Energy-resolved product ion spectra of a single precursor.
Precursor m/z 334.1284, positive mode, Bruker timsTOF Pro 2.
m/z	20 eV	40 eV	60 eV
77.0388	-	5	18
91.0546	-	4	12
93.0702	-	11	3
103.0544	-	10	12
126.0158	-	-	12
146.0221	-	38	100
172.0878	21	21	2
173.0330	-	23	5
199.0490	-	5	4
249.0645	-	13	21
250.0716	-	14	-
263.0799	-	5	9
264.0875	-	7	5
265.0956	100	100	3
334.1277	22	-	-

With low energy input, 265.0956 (C14H12F3N2+) is the prominent product ion; with high energy input, 146.0221 (C6H3F3N+) is.
How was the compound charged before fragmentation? [M+H]+
Molecular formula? C16H14F3N5
Tentative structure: FC(F)(F)c1ccnc(NCc2cccc(Cn3cncn3)c2)c1
